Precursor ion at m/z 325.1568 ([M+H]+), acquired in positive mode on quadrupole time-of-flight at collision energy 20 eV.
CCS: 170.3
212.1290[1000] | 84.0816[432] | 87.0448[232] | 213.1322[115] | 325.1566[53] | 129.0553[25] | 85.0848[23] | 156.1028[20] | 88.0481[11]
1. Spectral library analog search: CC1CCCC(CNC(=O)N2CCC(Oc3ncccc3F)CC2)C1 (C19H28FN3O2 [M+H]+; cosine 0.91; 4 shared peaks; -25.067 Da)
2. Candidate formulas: C14H26FO5P (-2.1 ppm), C16H21FN2O4 (+3.0 ppm), C10H22FN6O3P (+6.2 ppm), C14H21ClN6O (+9.2 ppm), C13H21N6O2P (+9.8 ppm); 43 CHNOPSFCl formulas within 10 ppm
3. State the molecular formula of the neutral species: C16H21FN2O4
4. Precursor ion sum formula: C16H22FN2O4+
5. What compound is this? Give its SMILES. O=C(CC1OCCCO1)N1CCCC(Oc2ncccc2F)C1
